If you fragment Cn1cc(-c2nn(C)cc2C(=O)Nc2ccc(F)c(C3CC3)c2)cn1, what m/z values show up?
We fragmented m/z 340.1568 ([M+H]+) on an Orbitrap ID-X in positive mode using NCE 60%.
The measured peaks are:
strong (>30%): 189.077 148.051
medium (5-30%): 162.066 120.056 174.054 135.055 42.034 134.071
weak (<5%): 121.040 119.060 93.045 136.076
